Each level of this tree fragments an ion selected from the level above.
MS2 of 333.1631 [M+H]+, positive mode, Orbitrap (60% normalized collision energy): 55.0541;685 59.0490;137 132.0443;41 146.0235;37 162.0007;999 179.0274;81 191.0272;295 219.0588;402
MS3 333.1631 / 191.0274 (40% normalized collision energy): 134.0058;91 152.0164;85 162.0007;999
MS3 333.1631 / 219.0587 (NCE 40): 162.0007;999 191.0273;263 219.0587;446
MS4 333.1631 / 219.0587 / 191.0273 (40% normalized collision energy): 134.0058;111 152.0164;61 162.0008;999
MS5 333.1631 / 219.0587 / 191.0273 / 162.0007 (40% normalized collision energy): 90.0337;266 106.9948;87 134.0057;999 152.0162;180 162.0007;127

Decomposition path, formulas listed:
C18H25N2O2S+, minus C9H18O gives C9H7N2OS+
C18H25N2O2S+, minus C7H14O gives C11H11N2OS+, minus C2H4 gives C9H7N2OS+, minus CH3N gives C8H4NOS+
Question: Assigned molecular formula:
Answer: C18H24N2O2S
Question: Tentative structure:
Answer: CC(C)OCCCn1c(SCC2CC2)nc2ccccc2c1=O
